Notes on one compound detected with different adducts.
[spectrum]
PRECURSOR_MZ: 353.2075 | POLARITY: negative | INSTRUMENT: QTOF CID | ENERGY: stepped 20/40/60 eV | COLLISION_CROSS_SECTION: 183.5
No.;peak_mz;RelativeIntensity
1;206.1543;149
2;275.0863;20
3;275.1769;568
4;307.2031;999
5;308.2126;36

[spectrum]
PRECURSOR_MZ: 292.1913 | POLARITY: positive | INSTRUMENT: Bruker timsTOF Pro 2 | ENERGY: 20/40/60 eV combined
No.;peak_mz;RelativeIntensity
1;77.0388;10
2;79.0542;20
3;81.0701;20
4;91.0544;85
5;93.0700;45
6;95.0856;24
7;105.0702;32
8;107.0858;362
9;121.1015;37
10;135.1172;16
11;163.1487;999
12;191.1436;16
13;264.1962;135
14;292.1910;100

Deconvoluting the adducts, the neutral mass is 308.2093 from 353.2075 as [M+HCOO]-; 308.2106 from 292.1913 as [M+H-NH3]+.
FORMULA: C17H28N2O3
FRAGMENTS: from the [M+H-NH3]+ precursor, 264.1962 C16H26NO2+, 163.1487 C12H19+, 121.1015 C9H13+, 107.0858 C8H11+
SMILES: COCC(NC(=O)C12CC3CC(C)(CC(C)(C3)C1)C2)C(N)=O
NAME: 2-[(3,5-dimethyladamantan-1-yl)formamido]-3-methoxypropanamide
